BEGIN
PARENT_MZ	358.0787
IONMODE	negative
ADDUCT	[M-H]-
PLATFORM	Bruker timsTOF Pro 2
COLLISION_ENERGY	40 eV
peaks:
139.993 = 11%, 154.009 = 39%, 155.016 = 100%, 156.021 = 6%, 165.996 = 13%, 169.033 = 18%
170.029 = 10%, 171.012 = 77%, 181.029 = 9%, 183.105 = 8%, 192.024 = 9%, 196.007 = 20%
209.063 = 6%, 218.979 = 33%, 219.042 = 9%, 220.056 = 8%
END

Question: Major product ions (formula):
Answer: 220.056 C12H12O2S-; 218.979 C7H7O4S2-; 171.012 C7H7O3S-; 170.029 C7H8NO2S-; 165.996 C7H4NO2S-; 155.016 C7H7O2S-; 154.009 C7H6O2S-; 139.993 C6H4O2S-
Question: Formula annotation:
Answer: C15H21NO5S2
Question: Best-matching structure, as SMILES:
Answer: COC1CC(NS(=O)(=O)c2ccc(S(C)(=O)=O)cc2)C12CCC2
